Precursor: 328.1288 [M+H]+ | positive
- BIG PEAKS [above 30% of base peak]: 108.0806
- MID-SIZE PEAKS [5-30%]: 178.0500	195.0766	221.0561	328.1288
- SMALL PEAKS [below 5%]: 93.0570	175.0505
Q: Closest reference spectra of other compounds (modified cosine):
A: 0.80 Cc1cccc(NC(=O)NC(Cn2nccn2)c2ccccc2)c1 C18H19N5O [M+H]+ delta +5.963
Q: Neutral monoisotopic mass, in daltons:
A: 327.1219
Q: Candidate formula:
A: C17H17N3O4
Q: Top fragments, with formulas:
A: 221.0561 C10H9N2O4+; 195.0766 C9H11N2O3+; 108.0806 C7H10N+
Q: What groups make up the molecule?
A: carboxylic acid, urea, benzene ring
Q: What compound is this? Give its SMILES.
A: O=C(O)COc1ccc(C=NNC(=O)Nc2ccc(C)cc2)cc1
Q: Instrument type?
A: Orbitrap ID-X
Q: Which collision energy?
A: stepped or merged NCE 20/30/60
